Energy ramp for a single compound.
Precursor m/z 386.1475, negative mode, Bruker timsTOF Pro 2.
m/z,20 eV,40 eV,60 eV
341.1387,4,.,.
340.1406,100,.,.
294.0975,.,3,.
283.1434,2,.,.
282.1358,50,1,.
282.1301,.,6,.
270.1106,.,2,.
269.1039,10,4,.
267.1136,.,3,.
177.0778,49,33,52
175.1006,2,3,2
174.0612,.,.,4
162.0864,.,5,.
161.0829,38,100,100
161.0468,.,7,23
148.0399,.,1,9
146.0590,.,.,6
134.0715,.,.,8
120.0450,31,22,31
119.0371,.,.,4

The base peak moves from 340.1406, C17H18N5O3-, at the lowest energy to 161.0829, C8H9N4-, at the highest.
Adduct: [M+HCOO]-
Formula: C17H19N5O3
Smiles: C(Oc1ccc(Oc2cc(CCC)nc3ncnn23)cc1)C(=O)NC
